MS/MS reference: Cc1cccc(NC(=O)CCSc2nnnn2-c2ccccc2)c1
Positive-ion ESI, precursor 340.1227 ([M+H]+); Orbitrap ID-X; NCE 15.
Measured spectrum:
> 340.1222 | 3 <C17H18N5OS+>
> 233.0492 | 32 <C10H9N4OS+>
> 194.0633 | 15 <C10H12NOS+>
> 162.0912 | 100 <C10H12NO+>
> 151.0323 | 16
> 55.0179 | 3 <C3H3O+>
